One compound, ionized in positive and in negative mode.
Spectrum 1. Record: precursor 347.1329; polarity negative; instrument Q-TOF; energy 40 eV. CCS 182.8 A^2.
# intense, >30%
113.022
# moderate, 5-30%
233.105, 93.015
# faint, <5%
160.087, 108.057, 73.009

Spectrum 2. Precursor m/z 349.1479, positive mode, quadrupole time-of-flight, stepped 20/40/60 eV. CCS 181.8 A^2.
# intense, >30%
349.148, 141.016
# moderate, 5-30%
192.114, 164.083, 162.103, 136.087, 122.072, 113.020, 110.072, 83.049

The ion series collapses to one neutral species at 348.1402 from 347.1329 as [M-H]-, 348.1406 from 349.1479 as [M+H]+.
Molecular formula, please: C17H18F2N4O2. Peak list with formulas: from the [M-H]- precursor, 233.105 C11H13N4O2-; 113.022 C6H3F2-; 108.057 C5H6N3-; 73.009 C6H-. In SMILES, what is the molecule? Cc1nccc(NC2COCCC2NC(=O)c2cccc(F)c2F)n1.
